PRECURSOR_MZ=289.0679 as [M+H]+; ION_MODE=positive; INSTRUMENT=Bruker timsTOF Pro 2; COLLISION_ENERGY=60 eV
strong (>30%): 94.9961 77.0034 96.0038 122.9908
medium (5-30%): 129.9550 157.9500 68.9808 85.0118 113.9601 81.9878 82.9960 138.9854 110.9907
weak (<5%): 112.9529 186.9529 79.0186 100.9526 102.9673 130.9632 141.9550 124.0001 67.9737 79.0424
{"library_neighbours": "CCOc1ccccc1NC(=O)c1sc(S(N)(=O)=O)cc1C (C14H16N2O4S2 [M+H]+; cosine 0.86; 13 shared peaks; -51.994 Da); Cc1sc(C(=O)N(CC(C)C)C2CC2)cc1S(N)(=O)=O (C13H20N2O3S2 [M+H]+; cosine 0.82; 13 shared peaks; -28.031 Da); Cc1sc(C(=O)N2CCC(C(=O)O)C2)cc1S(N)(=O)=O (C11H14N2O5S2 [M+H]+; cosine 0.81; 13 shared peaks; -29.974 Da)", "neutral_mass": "288.0602", "formula": "C11H16N2O3S2", "precursor_ion": "C11H17N2O3S2+", "fragments": "129.9550 C4H2OS2+; 122.9908 C6H3OS+; 96.0038 C5H4S+; 94.9961 C5H3S+; 77.0034 C5HO+", "smiles": "CCN(C(=O)c1sc(S(N)(=O)=O)cc1C)C1CC1", "name": "N-cyclopropyl-N-ethyl-3-methyl-5-sulfamoylthiophene-2-carboxamide"}
